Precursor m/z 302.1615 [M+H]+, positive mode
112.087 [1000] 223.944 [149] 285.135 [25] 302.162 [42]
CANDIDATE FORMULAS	C15H19N5O2 (+1.2 ppm), C12H20FN5O3 (-2.6 ppm), C10H20ClN9 (+4.0 ppm), C13H24N3O3P (-4.3 ppm); 11 CHNOPSFCl formulas within 5 ppm
FORMULA	C15H19N5O2
SMILES	Cc1cn(C)nc1NC(=O)NCCc1cccc(C(N)=O)c1
INSTRUMENT	Orbitrap ID-X
COLLISION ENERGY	15% (normalized)
